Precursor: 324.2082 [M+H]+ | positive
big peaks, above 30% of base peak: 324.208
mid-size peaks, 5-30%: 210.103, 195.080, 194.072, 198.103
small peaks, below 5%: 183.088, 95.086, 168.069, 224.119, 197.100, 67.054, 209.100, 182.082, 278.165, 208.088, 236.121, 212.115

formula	C20H25N3O
fragments	210.103 C13H12N3+; 198.103 C12H12N3+; 194.072 C12H8N3+
smiles	COCC1(C)CCN(c2c(C#N)cnc3c(C)cc(C)cc23)CC1
instrument	Bruker timsTOF Pro 2
collision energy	stepped 20/40/60 eV
ccs	182.5
